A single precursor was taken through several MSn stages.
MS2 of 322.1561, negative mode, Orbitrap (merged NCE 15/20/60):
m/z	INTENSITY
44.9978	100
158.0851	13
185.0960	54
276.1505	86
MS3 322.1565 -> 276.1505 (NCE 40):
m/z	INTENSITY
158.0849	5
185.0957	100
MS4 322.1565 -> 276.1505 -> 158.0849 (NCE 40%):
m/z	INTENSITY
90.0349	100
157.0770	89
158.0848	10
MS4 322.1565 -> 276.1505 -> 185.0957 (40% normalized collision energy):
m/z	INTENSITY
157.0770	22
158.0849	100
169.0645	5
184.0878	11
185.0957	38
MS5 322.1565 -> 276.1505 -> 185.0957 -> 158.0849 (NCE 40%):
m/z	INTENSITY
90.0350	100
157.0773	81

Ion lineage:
C19H20N3O2- -(CH2O2)-> C18H18N3- -(C8H8N)-> C10H10N2-
C19H20N3O2- -(CH2O2)-> C18H18N3- -(C7H7)-> C11H11N3- -(CHN)-> C10H10N2-
Adduct	[M+HCOO]-
Formula	C18H19N3
Smiles	Cc1nc(-c2cccc(NCc3ccccc3)c2)[nH]c1C
